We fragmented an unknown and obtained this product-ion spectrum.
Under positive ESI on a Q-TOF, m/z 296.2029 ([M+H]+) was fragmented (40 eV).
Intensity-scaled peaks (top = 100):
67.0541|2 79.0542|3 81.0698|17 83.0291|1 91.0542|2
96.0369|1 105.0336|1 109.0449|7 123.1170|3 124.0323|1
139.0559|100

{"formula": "C17H26FNO2", "smiles": "COc1cccc(CNC(C)(CO)C2CCCCC2)c1F"}
